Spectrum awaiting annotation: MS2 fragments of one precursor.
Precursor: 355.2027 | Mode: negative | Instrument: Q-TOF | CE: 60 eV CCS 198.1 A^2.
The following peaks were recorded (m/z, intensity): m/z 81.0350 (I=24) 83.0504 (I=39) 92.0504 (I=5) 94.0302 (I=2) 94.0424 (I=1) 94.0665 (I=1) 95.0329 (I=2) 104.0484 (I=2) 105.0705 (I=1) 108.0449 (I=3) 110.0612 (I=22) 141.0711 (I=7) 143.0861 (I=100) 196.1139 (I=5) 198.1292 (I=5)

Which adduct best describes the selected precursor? [M-H]-. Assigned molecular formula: C21H28N2O3. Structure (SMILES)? O=C(O)C1CCC(C(=O)N2CCC3(CCc4ccccc4C3)CC2)CN1. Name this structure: (2S,5S)-5-({3,4-dihydro-1H-spiro[naphthalene-2,4'-piperidin]-1'-yl}carbonyl)piperidine-2-carboxylic acid.
